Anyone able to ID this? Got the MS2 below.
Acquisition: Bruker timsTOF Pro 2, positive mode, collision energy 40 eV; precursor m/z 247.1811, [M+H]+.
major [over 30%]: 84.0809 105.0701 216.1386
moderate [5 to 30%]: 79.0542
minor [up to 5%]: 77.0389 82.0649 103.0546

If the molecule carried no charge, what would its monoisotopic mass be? 246.1732
Annotated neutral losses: CH5N (methylamine) to 216.1386
Which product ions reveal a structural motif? 77.0389 = phenyl
Predicted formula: C15H22N2O
Total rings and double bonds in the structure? 6
Give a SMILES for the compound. C1(CNC)CCCN1C(=O)Cc1cccc(C)c1
